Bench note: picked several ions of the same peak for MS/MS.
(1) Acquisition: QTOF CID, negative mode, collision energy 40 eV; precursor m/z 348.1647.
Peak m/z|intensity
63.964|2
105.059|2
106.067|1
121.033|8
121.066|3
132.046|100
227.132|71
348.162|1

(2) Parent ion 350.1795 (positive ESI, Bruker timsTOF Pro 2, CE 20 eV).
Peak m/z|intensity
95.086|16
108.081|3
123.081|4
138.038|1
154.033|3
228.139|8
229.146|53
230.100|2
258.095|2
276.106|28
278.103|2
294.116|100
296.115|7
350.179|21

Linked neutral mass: 349.1720 from 348.1647 as [M-H]-, 349.1722 from 350.1795 as [M+H]+
Which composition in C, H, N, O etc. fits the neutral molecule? C19H27NO3S
Annotate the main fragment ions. from the [M+H]+ precursor, 294.116 C15H20NO3S+; 276.106 C15H18NO2S+; 229.146 C15H19NO+; 228.139 C15H18NO+; 95.086 C7H11+
Candidate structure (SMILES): O=C(CC1=CCCCC1)Nc1cccc(CS(=O)(=O)C(C)(C)C)c1
Common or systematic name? 2-(cyclohex-1-en-1-yl)-N-{3-[(2-methylpropane-2-sulfonyl)methyl]phenyl}acetamide
